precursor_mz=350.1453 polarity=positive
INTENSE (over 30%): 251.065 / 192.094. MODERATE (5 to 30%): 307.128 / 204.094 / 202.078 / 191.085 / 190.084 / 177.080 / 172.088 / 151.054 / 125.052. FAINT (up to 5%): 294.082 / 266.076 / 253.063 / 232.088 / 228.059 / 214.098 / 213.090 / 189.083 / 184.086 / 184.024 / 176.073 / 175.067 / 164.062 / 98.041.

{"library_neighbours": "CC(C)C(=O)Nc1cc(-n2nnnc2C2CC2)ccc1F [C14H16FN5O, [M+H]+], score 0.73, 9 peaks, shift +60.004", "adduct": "[M+H]+", "candidate_formulas": "C16H26ClFNO2P (+1.9 ppm), C16H20FN5OS (+2.2 ppm), C15H25ClFN3OS (-3.1 ppm), C18H21ClFN3O (+6.6 ppm), C18H23NO4S (+9.3 ppm); 63 CHNOPSFCl formulas within 10 ppm", "formula": "C16H20FN5OS", "precursor_ion": "C16H21FN5OS+", "neutral_losses": "C4H8 (butene) to 294.082", "smiles": "CC(C)(C)SCC(=O)Nc1cc(-n2nnnc2C2CC2)ccc1F", "instrument": "Bruker timsTOF Pro 2", "collision_energy": "40 eV", "ccs": "187.7"}
